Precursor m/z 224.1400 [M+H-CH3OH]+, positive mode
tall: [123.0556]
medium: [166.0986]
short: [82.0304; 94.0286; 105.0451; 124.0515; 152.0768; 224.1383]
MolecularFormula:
C12H21N3O3
Product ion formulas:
166.0986 C8H12N3O+, 123.0556 C6H7N2O+
2D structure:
COCCN(CCOC)C(=O)c1cnn(C)c1C
Instrument:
Bruker timsTOF Pro 2
Collision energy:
40 eV
CCS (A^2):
147.4
